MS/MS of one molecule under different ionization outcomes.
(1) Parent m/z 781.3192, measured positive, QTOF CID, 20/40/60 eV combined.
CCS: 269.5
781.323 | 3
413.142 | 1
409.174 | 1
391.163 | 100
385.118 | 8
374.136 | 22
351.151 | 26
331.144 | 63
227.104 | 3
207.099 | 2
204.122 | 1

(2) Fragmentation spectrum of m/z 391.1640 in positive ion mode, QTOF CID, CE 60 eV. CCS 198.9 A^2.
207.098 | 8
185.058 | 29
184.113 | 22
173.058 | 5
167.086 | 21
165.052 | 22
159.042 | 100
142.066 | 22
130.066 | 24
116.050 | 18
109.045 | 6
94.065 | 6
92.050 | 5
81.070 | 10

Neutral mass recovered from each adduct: 390.1560 from 781.3192 as [2M+H]+; 390.1567 from 391.1640 as [M+H]+.
1. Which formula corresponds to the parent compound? C21H21F3N2O2
2. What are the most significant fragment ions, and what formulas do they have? from the [2M+H]+ precursor, 391.163 C21H22F3N2O2+, 374.136 C21H19F3NO2+, 351.151 C21H20FN2O2+, 331.144 C21H19N2O2+
3. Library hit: 3-{1-[3-(trifluoromethyl)phenyl]cyclohexaneamido}benzamide
4. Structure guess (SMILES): NC(=O)c1cccc(NC(=O)C2(c3cccc(C(F)(F)F)c3)CCCCC2)c1
